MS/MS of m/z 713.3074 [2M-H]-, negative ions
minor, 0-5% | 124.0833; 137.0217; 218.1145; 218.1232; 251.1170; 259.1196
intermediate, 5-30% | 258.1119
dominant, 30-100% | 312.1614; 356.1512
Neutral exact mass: 357.1576. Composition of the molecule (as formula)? C20H23NO5. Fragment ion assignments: 356.1512 C20H22NO5-, 312.1614 C19H22NO3-, 258.1119 C15H16NO3-. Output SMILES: Cc1oc(CN(C)C(=O)C2CCCOC2c2ccccc2)cc1C(=O)O. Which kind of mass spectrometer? Bruker timsTOF Pro 2. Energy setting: 40 eV. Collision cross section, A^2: 267.5.
